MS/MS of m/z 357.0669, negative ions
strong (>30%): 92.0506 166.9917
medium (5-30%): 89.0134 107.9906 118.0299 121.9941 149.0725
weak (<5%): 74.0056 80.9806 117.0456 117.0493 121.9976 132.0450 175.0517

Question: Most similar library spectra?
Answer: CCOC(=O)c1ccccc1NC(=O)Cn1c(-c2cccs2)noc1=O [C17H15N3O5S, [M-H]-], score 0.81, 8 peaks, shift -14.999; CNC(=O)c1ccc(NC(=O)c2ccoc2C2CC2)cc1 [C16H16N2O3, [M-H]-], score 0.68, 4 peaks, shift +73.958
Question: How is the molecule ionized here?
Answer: [M-H]-
Question: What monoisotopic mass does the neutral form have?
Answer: 358.0736
Question: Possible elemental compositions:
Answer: C16H14N4O4S (+1.7 ppm), C8H15F5N4O4S (+2.1 ppm), C11H20ClF4O4P (+5.0 ppm); 131 CHNOPSFCl formulas within 10 ppm
Question: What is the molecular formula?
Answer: C16H14N4O4S
Question: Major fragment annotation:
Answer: 166.9917 C6H3N2O2S-; 149.0725 C8H9N2O-; 92.0506 C6H6N-
Question: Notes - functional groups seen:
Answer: amide; benzene ring; thiophene
Question: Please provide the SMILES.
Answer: CNC(=O)c1ccc(NC(=O)Cn2c(-c3cccs3)noc2=O)cc1
Question: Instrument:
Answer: Bruker timsTOF Pro 2
Question: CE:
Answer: 60 eV
Question: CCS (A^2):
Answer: 185.1
